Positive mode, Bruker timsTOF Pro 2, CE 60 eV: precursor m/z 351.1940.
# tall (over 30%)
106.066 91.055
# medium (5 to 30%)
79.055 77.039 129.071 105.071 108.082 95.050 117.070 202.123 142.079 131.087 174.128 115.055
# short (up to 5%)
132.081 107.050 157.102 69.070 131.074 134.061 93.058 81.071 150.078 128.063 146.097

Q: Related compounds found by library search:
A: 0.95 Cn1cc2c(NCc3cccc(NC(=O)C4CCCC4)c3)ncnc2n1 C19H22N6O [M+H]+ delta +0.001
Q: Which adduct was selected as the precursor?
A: [M+H]+
Q: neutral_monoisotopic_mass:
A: 350.1855
Q: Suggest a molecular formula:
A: C19H22N6O
Q: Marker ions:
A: 91.055 = benzyl/tropylium, 77.039 = phenyl
Q: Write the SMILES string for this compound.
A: Cn1ncc2c(NCc3cccc(NC(=O)C4CCCC4)c3)ncnc21
Q: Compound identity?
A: N-{3-[({1-methyl-1H-pyrazolo[3,4-d]pyrimidin-4-yl}amino)methyl]phenyl}cyclopentanecarboxamide
